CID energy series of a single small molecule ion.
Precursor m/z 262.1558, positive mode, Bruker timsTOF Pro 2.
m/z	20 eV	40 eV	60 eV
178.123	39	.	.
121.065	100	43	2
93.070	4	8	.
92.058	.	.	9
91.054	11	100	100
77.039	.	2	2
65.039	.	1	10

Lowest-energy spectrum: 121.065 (C8H9O+) on top. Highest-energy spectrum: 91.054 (C7H7+) on top.
ADDUCT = [M+H]+
FRAGMENTS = 178.123 C11H16NO+; 121.065 C8H9O+; 91.054 C7H7+; 65.039 C5H5+
FORMULA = C14H19N3O2
SMILES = COc1ccccc1CN(C)C(C)c1nc(C)no1
